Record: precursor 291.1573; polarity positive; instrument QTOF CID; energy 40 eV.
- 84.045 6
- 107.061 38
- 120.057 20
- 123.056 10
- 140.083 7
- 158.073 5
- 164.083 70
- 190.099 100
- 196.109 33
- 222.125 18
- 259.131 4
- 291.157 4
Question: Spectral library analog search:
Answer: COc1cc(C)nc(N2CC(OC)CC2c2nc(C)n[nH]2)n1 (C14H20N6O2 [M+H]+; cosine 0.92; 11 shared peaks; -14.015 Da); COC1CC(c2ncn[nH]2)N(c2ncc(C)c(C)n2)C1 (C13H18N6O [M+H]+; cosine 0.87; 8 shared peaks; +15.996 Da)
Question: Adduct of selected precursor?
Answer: [M+H]+
Question: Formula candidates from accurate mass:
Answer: C15H21F3O2 (+2.3 ppm), C13H18N6O2 (+3.1 ppm), C8H16F2N10 (-9.4 ppm); 19 CHNOPSFCl formulas within 10 ppm
Question: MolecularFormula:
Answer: C13H18N6O2
Question: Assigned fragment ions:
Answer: 196.109 C9H14N3O2+; 190.099 C10H12N3O+; 164.083 C8H10N3O+; 120.057 C6H6N3+; 107.061 C6H7N2+
Question: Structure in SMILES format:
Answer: n1cnc(C2CC(OC)CN2c2nc(C)cc(OC)n2)[nH]1
